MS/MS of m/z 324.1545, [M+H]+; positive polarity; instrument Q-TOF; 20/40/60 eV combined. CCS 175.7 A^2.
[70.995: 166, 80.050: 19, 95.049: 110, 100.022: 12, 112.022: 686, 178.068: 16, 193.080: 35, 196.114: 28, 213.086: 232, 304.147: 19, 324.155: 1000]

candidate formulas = C16H22FN3OS (+1.4 ppm), C21H19F2N (-4.1 ppm), C21H22ClN (+9.7 ppm); 35 CHNOPSFCl formulas within 10 ppm
formula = C16H22FN3OS
precursor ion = C16H23FN3OS+
groups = amide; tertiary amine; pyrrolidine; thiazole
smiles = Cc1nc(CN2CC(F)CC2CNC(=O)C2=CCCC2)cs1
